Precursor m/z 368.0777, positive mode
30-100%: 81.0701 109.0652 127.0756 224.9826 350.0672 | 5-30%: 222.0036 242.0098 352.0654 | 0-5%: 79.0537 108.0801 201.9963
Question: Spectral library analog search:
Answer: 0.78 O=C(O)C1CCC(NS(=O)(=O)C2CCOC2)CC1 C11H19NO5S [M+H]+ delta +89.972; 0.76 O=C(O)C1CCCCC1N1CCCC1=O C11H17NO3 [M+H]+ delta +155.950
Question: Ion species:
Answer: [M+H]+
Question: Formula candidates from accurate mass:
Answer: C14H16F3NO5S (+0.8 ppm), C15H18ClF3NO2P (-3.1 ppm), C10H7F6N9 (-6.6 ppm); 138 CHNOPSFCl formulas within 10 ppm
Question: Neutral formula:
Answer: C14H16F3NO5S
Question: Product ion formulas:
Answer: 350.0672 C14H15F3NO4S+, 224.9826 C7H4F3O3S+, 127.0756 C7H11O2+, 109.0652 C7H9O+, 81.0701 C6H9+
Question: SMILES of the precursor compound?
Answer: O=C(O)C1CCC(NS(=O)(=O)c2ccccc2OC(F)(F)F)CC1
Question: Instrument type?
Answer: Bruker timsTOF Pro 2
Question: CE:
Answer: 20 eV
Question: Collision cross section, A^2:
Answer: 168.6
